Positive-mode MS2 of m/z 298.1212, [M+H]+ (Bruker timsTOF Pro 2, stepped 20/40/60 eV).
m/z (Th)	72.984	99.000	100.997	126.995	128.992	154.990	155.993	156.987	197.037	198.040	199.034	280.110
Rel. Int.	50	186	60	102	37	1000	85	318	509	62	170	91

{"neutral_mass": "297.1132", "precursor_ion": "C15H21ClNO3+", "fragments": "280.110 C15H19ClNO2+; 197.037 C10H10ClO2+; 154.990 C7H4ClO2+; 126.995 C6H4ClO+; 99.000 C5H4Cl+", "neutral_losses": "H2O (water) to 280.110", "formula": "C15H20ClNO3", "rdbe": "6", "groups": "amide, alcohol, benzene ring, aryl chloride", "smiles": "CC(C)Oc1ccc(C(=O)NC2CC(C)(O)C2)c(Cl)c1"}
